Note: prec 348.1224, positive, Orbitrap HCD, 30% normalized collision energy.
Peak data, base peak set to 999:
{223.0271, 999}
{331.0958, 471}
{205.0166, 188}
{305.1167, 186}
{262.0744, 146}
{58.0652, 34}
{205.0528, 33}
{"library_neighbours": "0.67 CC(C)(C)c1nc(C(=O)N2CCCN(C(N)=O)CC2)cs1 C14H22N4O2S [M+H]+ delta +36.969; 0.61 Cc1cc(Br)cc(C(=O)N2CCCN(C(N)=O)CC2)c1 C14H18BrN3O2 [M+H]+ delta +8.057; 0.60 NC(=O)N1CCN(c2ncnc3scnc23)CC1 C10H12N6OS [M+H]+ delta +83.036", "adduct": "[M+H]+", "formula": "C16H18ClN5O2", "smiles": "NC(=O)N1CCCN(C(=O)c2ccn(-c3ccc(Cl)cc3)n2)CC1"}
